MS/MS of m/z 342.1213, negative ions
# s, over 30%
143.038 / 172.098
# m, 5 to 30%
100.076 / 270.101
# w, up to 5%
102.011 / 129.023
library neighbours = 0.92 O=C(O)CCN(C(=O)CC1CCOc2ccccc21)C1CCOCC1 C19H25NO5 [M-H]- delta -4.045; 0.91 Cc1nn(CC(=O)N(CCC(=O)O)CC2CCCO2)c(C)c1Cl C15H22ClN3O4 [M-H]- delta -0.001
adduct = [M-H]-
formula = C15H22ClN3O4
fragments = 270.101 C12H17ClN3O2-; 172.098 C8H14NO3-; 143.038 C6H8ClN2-
groups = carboxylic acid; amide; pyrazole; aryl chloride
smiles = Cc1nn(CC(=O)N(CCC(=O)O)C2CCOCC2)c(C)c1Cl
instrument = Bruker timsTOF Pro 2
collision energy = 40 eV
ccs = 194.3
